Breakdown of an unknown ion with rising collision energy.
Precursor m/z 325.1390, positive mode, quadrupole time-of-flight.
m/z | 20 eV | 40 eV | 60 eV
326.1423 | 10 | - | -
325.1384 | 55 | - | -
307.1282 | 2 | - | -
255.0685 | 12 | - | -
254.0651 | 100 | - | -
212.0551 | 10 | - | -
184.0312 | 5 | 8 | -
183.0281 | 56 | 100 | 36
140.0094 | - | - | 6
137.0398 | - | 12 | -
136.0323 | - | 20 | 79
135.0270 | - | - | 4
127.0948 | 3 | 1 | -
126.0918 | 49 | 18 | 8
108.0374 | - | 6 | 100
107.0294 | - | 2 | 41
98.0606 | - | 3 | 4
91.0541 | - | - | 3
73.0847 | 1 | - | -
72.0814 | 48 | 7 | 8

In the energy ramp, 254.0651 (C12H13FNO2S+) starts as the base peak and 108.0374 (C7H5F+) ends as it.
1. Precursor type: [M+H]+
2. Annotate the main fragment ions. 254.0651 C12H13FNO2S+, 183.0281 C9H8FOS+, 137.0398 C8H6FO+, 136.0323 C8H5FO+, 126.0918 C7H12NO+, 108.0374 C7H5F+, 107.0294 C7H4F+, 72.0814 C4H10N+
3. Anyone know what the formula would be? C16H21FN2O2S
4. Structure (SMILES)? CSCc1cc(C(=O)NCCC(=O)N2CCCC2)ccc1F
5. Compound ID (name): 4-fluoro-3-[(methylsulfanyl)methyl]-N-[3-oxo-3-(pyrrolidin-1-yl)propyl]benzamide
